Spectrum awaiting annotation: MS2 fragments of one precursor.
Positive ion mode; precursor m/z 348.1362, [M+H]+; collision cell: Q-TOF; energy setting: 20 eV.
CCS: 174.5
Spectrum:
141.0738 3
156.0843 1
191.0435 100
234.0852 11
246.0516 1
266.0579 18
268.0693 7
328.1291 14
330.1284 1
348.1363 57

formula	C15H20F3N3OS
smiles	CCn1cc(C(=O)N2CCSC3CCCCC32)c(C(F)(F)F)n1
